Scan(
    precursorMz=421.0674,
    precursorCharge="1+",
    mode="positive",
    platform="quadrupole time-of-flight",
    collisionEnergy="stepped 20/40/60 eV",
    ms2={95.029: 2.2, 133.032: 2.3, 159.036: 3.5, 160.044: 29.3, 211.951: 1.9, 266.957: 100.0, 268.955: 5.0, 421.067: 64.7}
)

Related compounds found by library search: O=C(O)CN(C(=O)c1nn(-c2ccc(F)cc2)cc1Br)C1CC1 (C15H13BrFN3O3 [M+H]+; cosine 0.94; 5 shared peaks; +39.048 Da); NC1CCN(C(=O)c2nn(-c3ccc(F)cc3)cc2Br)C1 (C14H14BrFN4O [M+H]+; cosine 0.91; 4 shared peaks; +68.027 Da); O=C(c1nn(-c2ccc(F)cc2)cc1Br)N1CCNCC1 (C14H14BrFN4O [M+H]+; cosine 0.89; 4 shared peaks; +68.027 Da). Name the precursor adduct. [M+H]+. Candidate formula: C18H18BrFN4O2. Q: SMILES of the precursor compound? O=C1CC2(CCN(C(=O)c3nn(-c4ccc(F)cc4)cc3Br)CC2)CN1.
